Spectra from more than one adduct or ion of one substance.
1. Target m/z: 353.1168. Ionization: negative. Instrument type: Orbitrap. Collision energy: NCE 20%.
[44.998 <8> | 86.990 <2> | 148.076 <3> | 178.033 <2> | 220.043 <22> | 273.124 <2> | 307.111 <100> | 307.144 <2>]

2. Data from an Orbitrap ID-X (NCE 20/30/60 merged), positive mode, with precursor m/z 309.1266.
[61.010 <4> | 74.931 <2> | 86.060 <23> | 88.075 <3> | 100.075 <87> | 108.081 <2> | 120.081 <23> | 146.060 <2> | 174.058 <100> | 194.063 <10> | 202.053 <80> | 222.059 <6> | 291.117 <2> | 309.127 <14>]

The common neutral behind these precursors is 308.1186 from 353.1168 as [M+HCOO]-; 308.1193 from 309.1266 as [M+H]+.
Question: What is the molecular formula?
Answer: C15H20N2O3S
Question: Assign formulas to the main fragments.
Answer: from the [M+H]+ precursor, 202.053 C8H12NO3S+, 174.058 C7H12NO2S+, 120.081 C8H10N+, 100.075 C5H10NO+, 86.060 C4H8NO+
Question: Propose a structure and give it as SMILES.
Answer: c1cc(NC(=O)CSCC(=O)N2CCOCC2)ccc1C
